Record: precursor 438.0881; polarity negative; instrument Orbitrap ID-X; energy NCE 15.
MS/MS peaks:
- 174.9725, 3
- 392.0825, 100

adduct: [M+HCOO]-
neutral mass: 393.0898
candidate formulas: C20H21Cl2NO3 (+0.1 ppm), C13H22F3NO5S2 (+1.9 ppm), C12H9F6N9 (+3.5 ppm), C14H21ClF4NO3P (+3.9 ppm); 78 CHNOPSFCl formulas within 5 ppm
formula: C20H21Cl2NO3
precursor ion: C21H22Cl2NO5-
fragments: 392.0825 C20H20Cl2NO3-
smiles: c1cccc(C2(CNC(=O)C(O)c3cc(Cl)cc(Cl)c3)CCOCC2)c1
